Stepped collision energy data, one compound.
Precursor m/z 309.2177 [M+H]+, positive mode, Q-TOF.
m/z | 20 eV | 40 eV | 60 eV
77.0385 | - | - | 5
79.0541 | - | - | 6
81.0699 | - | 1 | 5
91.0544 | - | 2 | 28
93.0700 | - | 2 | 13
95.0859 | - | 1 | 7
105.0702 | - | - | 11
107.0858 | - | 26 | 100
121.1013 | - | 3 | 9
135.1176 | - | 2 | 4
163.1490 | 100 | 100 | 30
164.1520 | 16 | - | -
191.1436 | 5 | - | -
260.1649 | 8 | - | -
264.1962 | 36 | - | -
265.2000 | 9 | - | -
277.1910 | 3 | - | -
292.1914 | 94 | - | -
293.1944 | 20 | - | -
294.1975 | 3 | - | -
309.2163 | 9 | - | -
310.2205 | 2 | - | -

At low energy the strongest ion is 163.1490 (C12H19+), but at high energy 107.0858 (C8H11+) outgrows it.
fragments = 292.1914 C17H26NO3+, 264.1962 C16H26NO2+, 163.1490 C12H19+, 107.0858 C8H11+
formula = C17H28N2O3
smiles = COCC(NC(=O)C12CC3CC(C)(CC(C)(C3)C1)C2)C(N)=O
